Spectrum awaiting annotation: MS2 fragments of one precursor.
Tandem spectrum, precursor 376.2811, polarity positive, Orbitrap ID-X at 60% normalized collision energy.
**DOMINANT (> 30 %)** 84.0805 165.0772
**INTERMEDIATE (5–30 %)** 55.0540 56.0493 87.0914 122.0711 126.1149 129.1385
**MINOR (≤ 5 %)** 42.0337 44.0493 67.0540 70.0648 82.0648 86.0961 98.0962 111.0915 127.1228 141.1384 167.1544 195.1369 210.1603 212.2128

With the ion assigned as [M+H]+, the free molecule has mass 376.2811 - 1.0073 = 375.2738.
Within 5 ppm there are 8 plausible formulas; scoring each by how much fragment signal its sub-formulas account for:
C19H41N3S2 -1.0 ppm, 50%
C18H37N3O5 +1.3 ppm, 51%
C19H33N7O -2.2 ppm, 98%
C21H36F3NO -2.9 ppm, 38%
C19H38FN3OS +5.0 ppm, 51%
Since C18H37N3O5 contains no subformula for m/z 165.0772, and C19H33N7O yields C7H9N4O+, the latter is preferred.
We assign C19H33N7O, which fits the MS/MS peaks best (-2.2 ppm; RDBE = 7).
How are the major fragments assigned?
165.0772 C7H9N4O+, loss of C12H25N3
129.1385 C7H17N2+, loss of C12H17N5O
122.0711 C6H8N3+, loss of C13H26N4O
87.0914 C4H11N2+, loss of C15H23N5O
84.0805 C5H10N+, loss of C14H24N6O; tetrahydropyridinium (piperidine type)
56.0493 C3H6N+, loss of C16H28N6O
55.0540 C4H7+, loss of C15H27N7O
Our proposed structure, CC(C)N1CCN(C2CCN(C(=O)NC3CCc4ncnn4C3)CC2)CC1, matches the formula C19H33N7O.
